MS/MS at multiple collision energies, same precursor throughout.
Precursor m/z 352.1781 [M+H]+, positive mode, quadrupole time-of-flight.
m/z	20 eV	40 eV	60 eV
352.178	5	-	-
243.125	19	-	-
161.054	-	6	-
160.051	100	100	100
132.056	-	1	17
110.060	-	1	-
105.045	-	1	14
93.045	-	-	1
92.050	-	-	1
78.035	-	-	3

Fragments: 243.125 C13H15N4O+, 160.051 C8H6N3O+, 132.056 C7H6N3+
Formula: C19H21N5O2
Smiles: Cc1ccn2ncc(C(=O)N3CCC(Oc4ncccc4C)CC3)c2n1
